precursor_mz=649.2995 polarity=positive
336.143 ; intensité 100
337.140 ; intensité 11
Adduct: [2M+Na]+
Formula: C16H19N5O2
Fragments: 336.143 C16H19N5NaO2+
Instrument: Bruker timsTOF Pro 2
Collision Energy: 20/40/60 eV combined
Ccs: 273.2
